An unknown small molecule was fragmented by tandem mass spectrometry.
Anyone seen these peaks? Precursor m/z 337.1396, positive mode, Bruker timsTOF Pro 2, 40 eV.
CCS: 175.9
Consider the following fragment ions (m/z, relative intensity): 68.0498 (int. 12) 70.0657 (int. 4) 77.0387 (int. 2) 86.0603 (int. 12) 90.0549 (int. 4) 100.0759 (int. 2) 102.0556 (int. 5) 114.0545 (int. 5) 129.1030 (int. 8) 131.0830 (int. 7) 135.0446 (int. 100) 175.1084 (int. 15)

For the [M+H]+ case the neutral comes to 337.1396 - 1.0073 = 336.1323 Da.
65 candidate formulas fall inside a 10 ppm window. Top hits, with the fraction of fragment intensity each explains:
C16H20N2O6 +0.6 ppm, 100%
C14H22F2N2O3S +1.2 ppm, 100%
C17H16N6O2 -3.4 ppm, 100%
C10H21N6O5P +3.6 ppm, 100%
Spectrum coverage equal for C16H20N2O6 and C17H16N6O2. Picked C16H20N2O6, +0.6 ppm, RDBE 8.
Fragment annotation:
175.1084 C7H15N2O3+, loss of C9H6O3
135.0446 C8H7O2+, loss of C8H14N2O4; methylenedioxybenzyl or methoxybenzoyl
131.0830 C5H11N2O2+, loss of C11H10O4
129.1030 C6H13N2O+, loss of C10H8O5
102.0556 C4H8NO2+, loss of C12H13NO4
86.0603 C4H8NO+, loss of C12H13NO5
68.0498 C4H6N+, loss of C12H15NO6
Fragment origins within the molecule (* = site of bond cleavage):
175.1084 *N1CC(O)C(N(C)CC(=O)O)C1
135.0446 *Cc1ccc2c(c1)OCO2
129.1030 *CN(C)C1CN(*)CC1O
102.0556 *C(*)N(C)CC(=O)O
Hence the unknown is CN(CC(=O)O)C1CN(C(=O)Cc2ccc3c(c2)OCO3)CC1O, corresponding to C16H20N2O6.
